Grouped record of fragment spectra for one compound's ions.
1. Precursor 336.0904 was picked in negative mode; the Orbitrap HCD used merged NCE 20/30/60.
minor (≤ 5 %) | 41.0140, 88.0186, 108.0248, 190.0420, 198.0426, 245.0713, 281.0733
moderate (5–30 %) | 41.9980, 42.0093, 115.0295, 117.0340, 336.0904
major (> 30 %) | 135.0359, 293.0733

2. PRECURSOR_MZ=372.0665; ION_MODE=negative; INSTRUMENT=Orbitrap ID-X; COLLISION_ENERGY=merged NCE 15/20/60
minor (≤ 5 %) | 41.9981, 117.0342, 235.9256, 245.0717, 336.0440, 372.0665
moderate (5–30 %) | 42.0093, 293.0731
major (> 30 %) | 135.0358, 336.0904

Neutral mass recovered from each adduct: 337.0977 from 336.0904 as [M-H]-, 337.0971 from 372.0665 as [M+Cl]-.
FORMULA	C17H12FN5O2
FRAGMENTS	from the [M+Cl]- precursor, 336.0904 C17H11FN5O2-; 117.0342 C8H5O-; 41.9981 CNO-
SMILES	O=C(NCc1nnnn1-c1ccc(F)cc1)c1cc2ccccc2o1
